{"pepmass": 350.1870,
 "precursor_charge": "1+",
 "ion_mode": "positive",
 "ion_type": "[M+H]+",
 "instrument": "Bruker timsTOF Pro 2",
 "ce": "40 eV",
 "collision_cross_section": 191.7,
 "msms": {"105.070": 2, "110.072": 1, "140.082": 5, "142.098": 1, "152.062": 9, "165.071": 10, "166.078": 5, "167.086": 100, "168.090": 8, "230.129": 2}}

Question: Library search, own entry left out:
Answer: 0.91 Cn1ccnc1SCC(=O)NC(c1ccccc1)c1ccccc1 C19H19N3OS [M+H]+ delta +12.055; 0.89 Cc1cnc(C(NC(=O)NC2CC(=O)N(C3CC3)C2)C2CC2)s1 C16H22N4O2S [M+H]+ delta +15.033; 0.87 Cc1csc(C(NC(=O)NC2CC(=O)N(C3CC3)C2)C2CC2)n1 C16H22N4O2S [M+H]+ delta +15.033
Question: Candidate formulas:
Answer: C18H24FN3O3 (-1.3 ppm), C21H23N3O2 (+2.0 ppm), C16H24ClN7 (+4.4 ppm); 39 CHNOPSFCl formulas within 10 ppm
Question: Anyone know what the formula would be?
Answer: C21H23N3O2
Question: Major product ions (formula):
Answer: 167.086 C13H11+; 165.071 C13H9+; 140.082 C6H10N3O+
Question: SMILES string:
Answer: N(C(=O)CC(c1ccccc1)c1ccccc1)c1cnn(CCOC)c1
